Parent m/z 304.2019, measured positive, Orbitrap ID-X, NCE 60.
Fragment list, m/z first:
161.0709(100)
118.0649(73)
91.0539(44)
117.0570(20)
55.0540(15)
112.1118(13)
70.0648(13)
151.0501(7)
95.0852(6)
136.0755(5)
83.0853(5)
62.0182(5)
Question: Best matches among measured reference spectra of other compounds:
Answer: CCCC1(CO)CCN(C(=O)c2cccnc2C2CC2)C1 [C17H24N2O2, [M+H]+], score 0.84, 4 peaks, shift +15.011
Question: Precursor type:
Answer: [M+H]+
Question: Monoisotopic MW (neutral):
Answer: 303.1947
Question: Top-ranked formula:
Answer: C17H25N3O2
Question: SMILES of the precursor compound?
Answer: COC1CCN(C(=O)Nc2cccc(C3CC3)n2)CC1(C)C
